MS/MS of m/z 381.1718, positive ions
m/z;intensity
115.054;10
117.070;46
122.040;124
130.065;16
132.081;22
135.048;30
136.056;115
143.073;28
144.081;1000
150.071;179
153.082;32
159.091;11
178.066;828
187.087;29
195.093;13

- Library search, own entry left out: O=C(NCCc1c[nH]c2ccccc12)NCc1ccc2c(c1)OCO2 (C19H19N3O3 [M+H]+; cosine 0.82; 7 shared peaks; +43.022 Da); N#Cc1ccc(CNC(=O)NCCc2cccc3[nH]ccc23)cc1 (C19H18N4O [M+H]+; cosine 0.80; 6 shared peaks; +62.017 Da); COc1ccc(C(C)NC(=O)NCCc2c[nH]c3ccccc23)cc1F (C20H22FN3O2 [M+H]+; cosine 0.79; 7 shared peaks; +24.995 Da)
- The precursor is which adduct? [M+H]+
- Which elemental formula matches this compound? C21H21FN4O2
- Can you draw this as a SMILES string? O=C(NCCc1c[nH]c2ccccc12)NC1CC(=O)N(c2ccc(F)cc2)C1
- MS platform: Orbitrap ID-X
- Which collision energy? 60% (normalized)
